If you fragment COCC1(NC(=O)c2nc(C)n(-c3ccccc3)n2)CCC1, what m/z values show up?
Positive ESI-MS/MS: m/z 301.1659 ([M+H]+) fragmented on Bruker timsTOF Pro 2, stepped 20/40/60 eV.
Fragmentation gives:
77.039 6
89.039 3
90.035 4
99.081 10
117.046 24
145.041 3
185.083 4
186.067 100
203.094 52
204.084 16
269.141 30
301.167 31
